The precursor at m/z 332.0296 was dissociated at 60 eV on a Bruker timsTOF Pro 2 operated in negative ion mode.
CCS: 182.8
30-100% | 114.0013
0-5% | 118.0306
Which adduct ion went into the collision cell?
[M-H]-
Monoisotopic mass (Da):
333.0354
Formula:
C13H11N5O2S2
Structure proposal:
Nc1nnc(SCc2csc(-c3ccc4c(c3)OCO4)n2)[nH]1
Library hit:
5-({[2-(1,3-dioxaindan-5-yl)-1,3-thiazol-4-yl]methyl}sulfanyl)-4H-1,2,4-triazol-3-amine
